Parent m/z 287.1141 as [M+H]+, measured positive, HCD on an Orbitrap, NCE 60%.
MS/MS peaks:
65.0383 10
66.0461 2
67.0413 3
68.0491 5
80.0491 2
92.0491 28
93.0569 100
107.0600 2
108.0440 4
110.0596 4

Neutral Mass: 286.1066
Precursor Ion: C14H15N4O3+
Formula: C14H14N4O3
Groups: amide, pyridine, pyrimidine
Smiles: O(Cc1cccnc1)NC(=O)c1cc(=O)[nH]c(C2CC2)n1
